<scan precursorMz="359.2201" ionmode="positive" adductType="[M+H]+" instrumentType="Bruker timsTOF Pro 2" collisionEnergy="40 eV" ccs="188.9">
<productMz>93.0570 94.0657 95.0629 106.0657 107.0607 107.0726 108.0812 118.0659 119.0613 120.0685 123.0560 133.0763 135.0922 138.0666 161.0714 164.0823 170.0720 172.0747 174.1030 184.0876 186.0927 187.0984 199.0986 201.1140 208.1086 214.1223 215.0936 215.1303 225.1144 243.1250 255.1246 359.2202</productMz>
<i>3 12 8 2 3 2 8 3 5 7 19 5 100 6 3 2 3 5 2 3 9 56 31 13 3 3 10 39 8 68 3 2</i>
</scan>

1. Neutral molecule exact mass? 358.2117
2. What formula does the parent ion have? C18H27N6O2+
3. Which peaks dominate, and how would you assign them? 243.1250 C13H15N4O+; 199.0986 C11H11N4+; 187.0984 C10H11N4+; 135.0922 C8H11N2+; 123.0560 C6H7N2O+
4. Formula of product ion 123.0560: C6H7N2O+
5. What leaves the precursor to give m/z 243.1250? C5H12N2O
6. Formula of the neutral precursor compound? C18H26N6O2
7. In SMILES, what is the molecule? Cn1cc(CN2CCC(O)C2)c(C(=O)NCc2c(C3CC3)cnn2C)n1
